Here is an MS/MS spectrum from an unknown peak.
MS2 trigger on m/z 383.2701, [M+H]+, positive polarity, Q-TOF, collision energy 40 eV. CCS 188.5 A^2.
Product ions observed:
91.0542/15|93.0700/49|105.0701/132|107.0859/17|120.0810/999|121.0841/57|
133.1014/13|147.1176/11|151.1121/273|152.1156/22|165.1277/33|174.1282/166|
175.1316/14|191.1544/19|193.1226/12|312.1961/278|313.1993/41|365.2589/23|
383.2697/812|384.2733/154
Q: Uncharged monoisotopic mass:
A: 382.2620
Q: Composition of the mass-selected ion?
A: C24H35N2O2+
Q: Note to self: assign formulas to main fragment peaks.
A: 312.1961 C20H26NO2+; 174.1282 C12H16N+; 151.1121 C10H15O+; 120.0810 C8H10N+; 105.0701 C8H9+
Q: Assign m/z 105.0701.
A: C8H9+
Q: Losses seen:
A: C4H9N (pyrrolidine) to 312.1961
Q: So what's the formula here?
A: C24H34N2O2
Q: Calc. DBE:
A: 9
Q: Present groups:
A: amide; alcohol; tertiary amine; benzene ring; pyrrolidine
Q: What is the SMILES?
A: O=C(CC12CC3CC(CC(O)(C3)C1)C2)NCc1ccccc1CN1CCCC1
Q: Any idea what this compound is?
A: 2-(3-hydroxyadamantan-1-yl)-N-({2-[(pyrrolidin-1-yl)methyl]phenyl}methyl)acetamide
